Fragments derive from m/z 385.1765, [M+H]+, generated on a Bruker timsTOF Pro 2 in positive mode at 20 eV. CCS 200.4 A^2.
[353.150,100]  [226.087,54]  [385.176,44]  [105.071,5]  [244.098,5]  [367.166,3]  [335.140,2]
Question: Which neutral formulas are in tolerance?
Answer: C12H26FN6O5P (+1.5 ppm), C21H24N2O5 (+1.8 ppm), C19H26F2N2O2S (+2.4 ppm), C21H25ClN4O (-6.4 ppm); 94 CHNOPSFCl formulas within 10 ppm
Question: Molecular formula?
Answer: C21H24N2O5
Question: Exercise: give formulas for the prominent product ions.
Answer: 353.150 C20H21N2O4+, 226.087 C14H12NO2+, 105.071 C8H9+
Question: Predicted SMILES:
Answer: COC1(CNC(=O)c2cccn(Cc3cccc(C)c3)c2=O)CC(C(=O)O)C1
